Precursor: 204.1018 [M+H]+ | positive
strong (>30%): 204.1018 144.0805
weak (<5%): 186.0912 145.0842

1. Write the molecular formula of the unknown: C12H13NO2
2. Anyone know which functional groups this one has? carboxylic acid; benzene ring; indole
3. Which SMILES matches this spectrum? Cc1ccc2c(ccn2CCC(=O)O)c1
4. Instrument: Orbitrap ID-X
5. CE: NCE 20
